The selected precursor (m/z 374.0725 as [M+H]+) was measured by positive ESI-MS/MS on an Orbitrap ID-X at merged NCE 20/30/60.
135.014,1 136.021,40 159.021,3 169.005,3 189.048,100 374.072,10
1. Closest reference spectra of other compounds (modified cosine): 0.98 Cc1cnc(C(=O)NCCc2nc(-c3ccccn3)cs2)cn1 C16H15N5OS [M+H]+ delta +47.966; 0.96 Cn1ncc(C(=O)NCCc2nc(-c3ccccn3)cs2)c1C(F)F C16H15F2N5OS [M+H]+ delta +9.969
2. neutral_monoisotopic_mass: 373.0652
3. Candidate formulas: C18H16ClN3O2S (+0.1 ppm), C9H17F5N3O3PS (+1.0 ppm), C14H6F3N9O (+1.3 ppm), C9H16ClF4N3O6 (-3.1 ppm); 78 CHNOPSFCl formulas within 5 ppm
4. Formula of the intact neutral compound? C18H16ClN3O2S
5. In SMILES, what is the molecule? COc1cc(Cl)cc(C(=O)NCCc2nc(-c3ccccn3)cs2)c1
